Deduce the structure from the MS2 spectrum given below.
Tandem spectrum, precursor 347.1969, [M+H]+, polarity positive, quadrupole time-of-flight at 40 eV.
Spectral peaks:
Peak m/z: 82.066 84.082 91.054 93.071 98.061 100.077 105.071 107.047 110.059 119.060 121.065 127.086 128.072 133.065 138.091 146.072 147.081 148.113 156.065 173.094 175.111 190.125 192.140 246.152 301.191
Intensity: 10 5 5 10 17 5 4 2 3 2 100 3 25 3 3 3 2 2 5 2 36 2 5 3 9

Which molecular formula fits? C19H26N2O4
Output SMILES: COc1ccccc1C1(CNC(=O)C2CCC(C(=O)O)NC2)CCC1
